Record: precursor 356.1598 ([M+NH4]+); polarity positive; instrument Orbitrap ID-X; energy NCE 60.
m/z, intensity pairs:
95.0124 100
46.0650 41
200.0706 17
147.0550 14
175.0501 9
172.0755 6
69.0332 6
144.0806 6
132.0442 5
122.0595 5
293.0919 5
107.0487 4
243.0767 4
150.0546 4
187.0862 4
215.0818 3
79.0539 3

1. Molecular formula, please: C19H18N2O4
2. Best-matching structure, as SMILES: c1cc(C(=O)N2CCOCC2)cc2c1Oc1ccccc1C(=O)N2C
